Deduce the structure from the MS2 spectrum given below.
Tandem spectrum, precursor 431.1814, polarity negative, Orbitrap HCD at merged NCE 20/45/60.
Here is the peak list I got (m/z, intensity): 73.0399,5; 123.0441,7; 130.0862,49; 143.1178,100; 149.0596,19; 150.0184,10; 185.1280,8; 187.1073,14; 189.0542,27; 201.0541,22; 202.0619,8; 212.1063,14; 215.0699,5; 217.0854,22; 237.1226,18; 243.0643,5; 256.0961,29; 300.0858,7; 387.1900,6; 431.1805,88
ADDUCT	[M-H]-
FORMULA	C22H28N2O7
NAME	EiM07-28458
SMILES	Cc1c(CCC(=O)NCC(=O)NC(CC(C)C)C(=O)O)c(=O)oc2c(C)c(O)ccc12
